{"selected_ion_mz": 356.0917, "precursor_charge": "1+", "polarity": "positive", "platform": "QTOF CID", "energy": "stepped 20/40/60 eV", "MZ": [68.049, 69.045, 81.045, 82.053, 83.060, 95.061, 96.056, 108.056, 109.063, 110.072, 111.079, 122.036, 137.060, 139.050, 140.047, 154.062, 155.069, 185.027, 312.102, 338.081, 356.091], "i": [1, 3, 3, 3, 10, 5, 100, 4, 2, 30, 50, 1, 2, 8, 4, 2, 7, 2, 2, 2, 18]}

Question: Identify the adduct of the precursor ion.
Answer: [M+H]+
Question: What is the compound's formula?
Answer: C14H17N3O6S
Question: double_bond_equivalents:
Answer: 8
Question: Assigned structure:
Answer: COc1cc(OC)cc(S(=O)(=O)NC(C(=O)O)c2ccnn2C)c1
Question: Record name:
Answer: 2-(3,5-dimethoxybenzenesulfonamido)-2-(1-methyl-1H-pyrazol-5-yl)acetic acid
